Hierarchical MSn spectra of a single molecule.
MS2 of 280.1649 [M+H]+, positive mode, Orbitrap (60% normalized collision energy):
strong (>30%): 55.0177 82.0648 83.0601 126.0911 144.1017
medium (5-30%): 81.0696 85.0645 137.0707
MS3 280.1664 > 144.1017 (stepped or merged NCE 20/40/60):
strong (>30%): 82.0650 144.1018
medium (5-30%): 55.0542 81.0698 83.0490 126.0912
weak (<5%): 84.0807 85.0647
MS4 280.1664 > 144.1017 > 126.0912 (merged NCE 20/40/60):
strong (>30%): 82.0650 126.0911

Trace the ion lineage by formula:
C14H22N3O3+ -(C7H8N2O)-> C7H14NO2+ -(H2O)-> C7H12NO+
FORMULA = C14H21N3O3
SMILES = Cc1cnn(CCC(=O)N2CCC(CC(=O)O)CC2)c1
